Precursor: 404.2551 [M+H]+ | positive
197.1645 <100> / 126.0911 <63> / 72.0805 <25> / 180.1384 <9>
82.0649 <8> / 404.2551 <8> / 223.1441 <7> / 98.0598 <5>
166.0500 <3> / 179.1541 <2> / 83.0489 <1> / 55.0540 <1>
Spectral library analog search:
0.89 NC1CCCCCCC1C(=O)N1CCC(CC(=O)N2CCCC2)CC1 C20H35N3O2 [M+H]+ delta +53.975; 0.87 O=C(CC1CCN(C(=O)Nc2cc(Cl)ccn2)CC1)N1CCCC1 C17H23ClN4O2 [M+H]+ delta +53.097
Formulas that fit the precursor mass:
C17H36F3N3O2S (-0.5 ppm), C22H33N3O4 (+1.8 ppm), C21H38ClNO4 (-2.8 ppm), C12H31F2N9O4 (+2.8 ppm), C20H30FN7O (-4.4 ppm); 23 CHNOPSFCl formulas within 5 ppm
Top-ranked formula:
C22H33N3O4
Which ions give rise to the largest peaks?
197.1645 C11H21N2O+, 180.1384 C11H18NO+, 126.0911 C7H12NO+, 82.0649 C5H8N+, 72.0805 C4H10N+
Neutral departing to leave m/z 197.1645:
C11H13NO3
Q: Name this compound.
PROPAN-2-YL 2,4-DIMETHYL-5-{4-[2-OXO-2-(PYRROLIDIN-1-YL)ETHYL]PIPERIDINE-1-CARBONYL}-1H-PYRROLE-3-CARBOXYLATE
Compound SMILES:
Cc1[nH]c(C(=O)N2CCC(CC(=O)N3CCCC3)CC2)c(C)c1C(=O)OC(C)C
Instrument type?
Orbitrap ID-X
CE:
merged NCE 15/20/60
